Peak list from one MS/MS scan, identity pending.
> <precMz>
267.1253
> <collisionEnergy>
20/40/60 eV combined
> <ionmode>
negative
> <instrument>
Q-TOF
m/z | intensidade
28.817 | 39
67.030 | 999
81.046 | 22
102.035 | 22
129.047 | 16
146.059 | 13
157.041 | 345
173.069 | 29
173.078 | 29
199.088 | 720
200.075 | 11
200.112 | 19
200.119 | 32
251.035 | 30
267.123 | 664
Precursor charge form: [M-H]-
Which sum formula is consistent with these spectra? C15H16N4O
Please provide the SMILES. N#Cc1ccc(CNC(=O)CCCn2ccnc2)cc1
Name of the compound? N-[(4-cyanophenyl)methyl]-4-(1H-imidazol-1-yl)butanamide
